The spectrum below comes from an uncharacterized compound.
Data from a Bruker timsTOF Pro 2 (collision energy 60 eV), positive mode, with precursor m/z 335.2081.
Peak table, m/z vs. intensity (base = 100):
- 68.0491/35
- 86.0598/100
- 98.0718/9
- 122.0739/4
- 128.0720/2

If [M+H]+ is correct, the neutral compound is 335.2081 - 1.0073 = 334.2008 Da.
Neutral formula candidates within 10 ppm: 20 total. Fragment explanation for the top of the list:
C17H26N4O3 +1.0 ppm, 100%
C14H27FN4O4 -2.4 ppm, 100%
C15H31N2O4P -4.0 ppm, 100%
C11H27N8O2P +4.1 ppm, 100%
C16H31ClN2O3 -4.5 ppm, 100%
Equal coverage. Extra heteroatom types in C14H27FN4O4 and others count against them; C17H26N4O3 stands (+1.0 ppm, RDBE 7).
Sub-formulas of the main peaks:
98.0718 C4H8N3+, loss of C13H19NO3
86.0598 C4H8NO+, loss of C13H19N3O2
68.0491 C4H6N+, loss of C13H21N3O3
Match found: C17H26N4O3 / CC(=O)N1CC(O)CC1C(=O)Nc1cc(C)n(C2CCCCC2)n1
